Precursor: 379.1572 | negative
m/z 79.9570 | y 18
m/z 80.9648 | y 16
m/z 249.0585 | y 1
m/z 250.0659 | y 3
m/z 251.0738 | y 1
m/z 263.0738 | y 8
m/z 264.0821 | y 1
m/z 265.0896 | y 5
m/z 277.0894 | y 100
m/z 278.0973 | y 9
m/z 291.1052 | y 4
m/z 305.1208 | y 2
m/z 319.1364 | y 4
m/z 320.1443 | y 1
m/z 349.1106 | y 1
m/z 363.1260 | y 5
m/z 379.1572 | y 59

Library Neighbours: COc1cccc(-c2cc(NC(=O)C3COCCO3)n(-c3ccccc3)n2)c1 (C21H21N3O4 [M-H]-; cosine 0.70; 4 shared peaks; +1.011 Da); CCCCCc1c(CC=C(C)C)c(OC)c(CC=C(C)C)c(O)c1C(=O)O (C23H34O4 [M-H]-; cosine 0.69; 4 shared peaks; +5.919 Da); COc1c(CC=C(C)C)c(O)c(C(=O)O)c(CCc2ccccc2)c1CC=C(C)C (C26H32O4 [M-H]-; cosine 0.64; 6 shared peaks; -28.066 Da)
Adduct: [M-H]-
Neutral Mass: 380.1657
Candidate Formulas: C21H29FOS2 (+0.2 ppm), C23H25ClN2O (-2.8 ppm), C20H28O5S (-3.3 ppm), C16H30ClN2O4P (+3.4 ppm); 45 CHNOPSFCl formulas within 5 ppm
Formula: C20H28O5S
Fragments: 278.0973 C15H18O3S-; 277.0894 C15H17O3S-; 263.0738 C14H15O3S-; 80.9648 HO3S-; 79.9570 O3S-
Rdbe: 7
Class: Lipids and lipid-like molecules > Prenol lipids > Diterpenoids
Name: Ecabet
Smiles: C1CC2C(C)(C(=O)O)CCCC2(C)c2cc(S(=O)(=O)O)c(C(C)C)cc21
Instrument: Orbitrap ID-X
Collision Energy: NCE 60
